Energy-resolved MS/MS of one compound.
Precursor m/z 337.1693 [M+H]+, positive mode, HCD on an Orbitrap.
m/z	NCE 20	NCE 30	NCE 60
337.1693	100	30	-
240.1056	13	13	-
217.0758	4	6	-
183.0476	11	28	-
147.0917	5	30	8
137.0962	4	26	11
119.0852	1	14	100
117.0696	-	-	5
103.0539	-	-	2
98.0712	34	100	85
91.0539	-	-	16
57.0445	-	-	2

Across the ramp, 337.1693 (C16H25N4O2S+) is the base peak at the low end and 119.0852 (C9H11+) at the high end.
Determine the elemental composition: C16H24N4O2S
Title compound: N-[2-(3,5-dimethyl-1H-1,2,4-triazol-1-yl)propyl]-2,4,6-trimethylbenzenesulfonamide
Propose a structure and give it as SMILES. Cc1cc(C)c(S(=O)(=O)NCC(C)n2nc(C)nc2C)c(C)c1
